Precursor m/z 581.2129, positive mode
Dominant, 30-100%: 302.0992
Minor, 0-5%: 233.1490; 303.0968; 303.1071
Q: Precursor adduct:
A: [2M+Na]+
Q: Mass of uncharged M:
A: 279.1107
Q: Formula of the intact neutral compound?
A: C14H17NO5
Q: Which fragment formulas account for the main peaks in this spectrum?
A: 302.0992 C14H17NNaO5+
Q: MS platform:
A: Bruker timsTOF Pro 2
Q: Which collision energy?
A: 40 eV
Q: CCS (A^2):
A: 234.2
